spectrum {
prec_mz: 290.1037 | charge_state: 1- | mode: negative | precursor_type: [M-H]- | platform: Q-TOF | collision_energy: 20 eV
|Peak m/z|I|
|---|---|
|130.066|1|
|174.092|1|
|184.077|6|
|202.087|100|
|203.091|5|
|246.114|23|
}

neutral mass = 291.1107
formula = C15H17NO5
groups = carboxylic acid, amide, benzene ring
smiles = c1cccc2c1CCC2(NC(=O)C1COCCO1)C(=O)O
